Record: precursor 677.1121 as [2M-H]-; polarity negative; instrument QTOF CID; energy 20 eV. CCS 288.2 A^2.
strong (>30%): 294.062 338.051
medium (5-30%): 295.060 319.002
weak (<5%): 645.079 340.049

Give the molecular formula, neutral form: C15H17NO4S2
Connectivity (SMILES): Cc1ccccc1C(C)N(C)S(=O)(=O)c1csc(C(=O)O)c1
